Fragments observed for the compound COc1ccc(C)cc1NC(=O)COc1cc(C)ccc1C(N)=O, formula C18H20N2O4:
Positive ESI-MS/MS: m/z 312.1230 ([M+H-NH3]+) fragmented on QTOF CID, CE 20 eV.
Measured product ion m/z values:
strong (>30%): 148.076 [C9H10NO+] 165.055 [C9H9O3+]
medium (5-30%): 150.091 [C9H12NO+] 284.129 [C17H18NO3+] 312.124 [C18H18NO4+] 135.044 [C8H7O2+] 121.065 [C8H9O+]
weak (<5%): 137.060 [C8H9O2+]
Collision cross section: 169.8
